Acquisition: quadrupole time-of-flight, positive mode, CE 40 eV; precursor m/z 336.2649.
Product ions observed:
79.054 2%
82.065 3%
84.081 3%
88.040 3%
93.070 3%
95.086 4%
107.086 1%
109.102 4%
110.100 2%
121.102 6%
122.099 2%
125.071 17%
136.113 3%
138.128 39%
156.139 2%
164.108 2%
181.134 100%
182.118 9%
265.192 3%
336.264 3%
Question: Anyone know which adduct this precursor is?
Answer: [M+H]+
Question: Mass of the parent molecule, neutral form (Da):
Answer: 335.2573
Question: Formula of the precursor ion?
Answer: C19H34N3O2+
Question: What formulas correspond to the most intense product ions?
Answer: 182.118 C10H16NO2+; 181.134 C10H17N2O+; 138.128 C9H16N+; 125.071 C6H9N2O+; 121.102 C9H13+; 109.102 C8H13+; 95.086 C7H11+; 84.081 C5H10N+
Question: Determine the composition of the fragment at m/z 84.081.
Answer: C5H10N+
Question: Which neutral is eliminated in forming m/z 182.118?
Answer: C9H18N2
Question: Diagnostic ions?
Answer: 84.081 = tetrahydropyridinium (piperidine type)
Question: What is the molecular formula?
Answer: C19H33N3O2
Question: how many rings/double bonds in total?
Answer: 5
Question: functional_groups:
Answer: alcohol, tertiary amine, urea, piperidine
Question: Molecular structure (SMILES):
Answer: C=C(C)CN1CCC(NC(=O)N2CCC3(O)CCCCC3C2)CC1
